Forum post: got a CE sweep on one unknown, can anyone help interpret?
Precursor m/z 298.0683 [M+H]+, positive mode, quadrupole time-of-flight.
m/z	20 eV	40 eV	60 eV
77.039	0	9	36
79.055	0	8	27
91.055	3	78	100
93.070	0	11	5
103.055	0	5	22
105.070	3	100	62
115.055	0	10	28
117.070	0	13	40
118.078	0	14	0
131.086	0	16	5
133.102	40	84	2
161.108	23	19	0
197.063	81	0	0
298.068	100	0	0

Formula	C12H15N3O2S2
Smiles	S(=O)(=O)(Nc1nncs1)c1ccc(C(C)(C)C)cc1
Name	4-tert-butyl-N-(1,3,4-thiadiazol-2-yl)benzene-1-sulfonamide
